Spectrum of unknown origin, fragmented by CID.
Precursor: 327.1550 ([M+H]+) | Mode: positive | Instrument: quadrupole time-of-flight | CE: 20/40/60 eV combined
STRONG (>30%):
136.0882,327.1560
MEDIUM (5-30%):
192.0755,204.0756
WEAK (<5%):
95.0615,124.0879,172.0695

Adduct [M+H]+ -> M = 327.1550 - 1.0073 = 326.1477 Da
Formula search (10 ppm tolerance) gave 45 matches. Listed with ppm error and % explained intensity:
C14H17F3N6 +3.2 ppm, 100%
C16H18N6O2 -4.3 ppm, 100%
C11H18N8O4 +8.0 ppm, 100%
Tie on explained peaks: C14H17F3N6 vs C16H18N6O2. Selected C14H17F3N6 at +3.2 ppm, RDBE 8.
Peak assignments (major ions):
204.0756 C8H9F3N3+, loss of C6H9N3
192.0755 C7H9F3N3+, loss of C7H9N3
136.0882 C7H10N3+, loss of C7H8F3N3
Suggested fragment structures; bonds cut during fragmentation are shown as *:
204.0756 *Cc1nnc2n1CCC(C(F)(F)F)C2
192.0755 *c1nnc2n1CCC(C(F)(F)F)C2
136.0882 *CNc1cc(C)nc(C)n1
Formula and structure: C14H17F3N6; c1(NCc2nnc3n2CCC(C(F)(F)F)C3)cc(C)nc(C)n1
